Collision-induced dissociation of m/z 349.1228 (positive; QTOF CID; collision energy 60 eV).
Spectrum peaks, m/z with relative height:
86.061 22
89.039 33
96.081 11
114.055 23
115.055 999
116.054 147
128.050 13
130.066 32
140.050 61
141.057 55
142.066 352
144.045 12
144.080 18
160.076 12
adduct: [M+H]+
precursor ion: C17H21N2O4S+
fragments: 142.066 C10H8N+; 140.050 C10H6N+; 130.066 C9H8N+; 116.054 C5H10NS+; 89.039 C7H5+
formula: C17H20N2O4S
groups: carboxylic acid, sulfonamide, benzene ring, pyridine, pyrrolidine
smiles: CCC1C(C(=O)O)CCN1S(=O)(=O)c1cccc2ccc(C)nc12
